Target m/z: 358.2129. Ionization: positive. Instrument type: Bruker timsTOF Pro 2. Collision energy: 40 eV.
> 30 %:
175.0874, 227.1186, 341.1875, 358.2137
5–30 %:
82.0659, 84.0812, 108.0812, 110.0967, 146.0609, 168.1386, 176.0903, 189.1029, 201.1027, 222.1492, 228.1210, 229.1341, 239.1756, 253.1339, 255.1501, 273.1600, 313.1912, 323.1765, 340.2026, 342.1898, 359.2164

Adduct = [M+H]+
Formula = C20H27N3O3
Smiles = N#Cc1cccc(OCCN2CCC(CC3OCCC3C(N)=O)CC2)c1
